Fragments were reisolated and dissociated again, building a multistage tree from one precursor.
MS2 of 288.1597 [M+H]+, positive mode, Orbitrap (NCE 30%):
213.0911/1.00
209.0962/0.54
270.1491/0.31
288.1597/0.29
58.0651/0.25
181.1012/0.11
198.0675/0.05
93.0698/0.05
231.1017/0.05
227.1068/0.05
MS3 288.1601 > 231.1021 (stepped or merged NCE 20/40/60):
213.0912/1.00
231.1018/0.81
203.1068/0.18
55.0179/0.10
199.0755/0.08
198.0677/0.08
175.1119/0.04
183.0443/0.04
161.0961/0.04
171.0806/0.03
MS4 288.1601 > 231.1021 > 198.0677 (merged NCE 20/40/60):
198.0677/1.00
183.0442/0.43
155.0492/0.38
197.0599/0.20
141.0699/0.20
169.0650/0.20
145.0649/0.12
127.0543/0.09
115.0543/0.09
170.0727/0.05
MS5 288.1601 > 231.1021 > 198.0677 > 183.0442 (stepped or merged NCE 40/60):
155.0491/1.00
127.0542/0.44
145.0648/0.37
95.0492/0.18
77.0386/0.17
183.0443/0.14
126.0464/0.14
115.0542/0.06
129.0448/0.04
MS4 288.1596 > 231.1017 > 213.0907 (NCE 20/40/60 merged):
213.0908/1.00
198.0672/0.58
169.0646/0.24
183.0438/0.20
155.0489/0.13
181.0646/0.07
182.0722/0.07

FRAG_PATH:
C17H22NO3+ -(C3H7N)-> C14H15O3+ -(CH5O)-> C13H10O2+ -(CH3)-> C12H7O2+
C17H22NO3+ -(C3H7N)-> C14H15O3+ -(H2O)-> C14H13O2+
1. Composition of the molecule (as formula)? C17H21NO3
2. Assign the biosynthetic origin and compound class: Alkaloids / Tyrosine alkaloids / Amarylidaceae alkaloids
3. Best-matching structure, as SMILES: COc1ccc2c3c1OC1CC(O)C=CC31CCN(C)C2
4. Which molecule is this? Epigalantamine
